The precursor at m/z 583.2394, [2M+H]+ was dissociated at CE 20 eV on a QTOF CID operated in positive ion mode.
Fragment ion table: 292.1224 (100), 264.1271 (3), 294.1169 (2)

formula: C13H17N5OS
fragments: 292.1224 C13H18N5OS+
smiles: Cc1nc(CN2CCN(c3cnn(C)c3)C(=O)C2)cs1
name: 4-[(2-methyl-1,3-thiazol-4-yl)methyl]-1-(1-methyl-1H-pyrazol-4-yl)piperazin-2-one
